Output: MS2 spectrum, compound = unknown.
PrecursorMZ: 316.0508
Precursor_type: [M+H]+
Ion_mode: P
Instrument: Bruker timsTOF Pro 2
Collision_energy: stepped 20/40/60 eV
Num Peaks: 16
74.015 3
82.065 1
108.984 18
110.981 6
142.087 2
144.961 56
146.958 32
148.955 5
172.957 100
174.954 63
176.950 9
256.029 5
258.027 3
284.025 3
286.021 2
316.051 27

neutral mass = 315.0429
precursor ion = C14H16Cl2NO3+
formula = C14H15Cl2NO3
groups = ester; amide; methoxy; benzene ring; piperidine; aryl chloride
smiles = COC(=O)C1CCN(C(=O)c2ccc(Cl)c(Cl)c2)CC1
